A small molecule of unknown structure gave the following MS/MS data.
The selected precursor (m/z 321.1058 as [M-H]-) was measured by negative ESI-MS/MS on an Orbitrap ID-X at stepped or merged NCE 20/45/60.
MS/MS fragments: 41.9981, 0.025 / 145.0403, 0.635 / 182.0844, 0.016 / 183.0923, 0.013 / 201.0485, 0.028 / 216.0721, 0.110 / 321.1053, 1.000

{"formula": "C19H18N2OS", "smiles": "Cc1cc(C)c(-c2csc(NC(=O)c3ccccc3)n2)c(C)c1", "name": "INH6"}
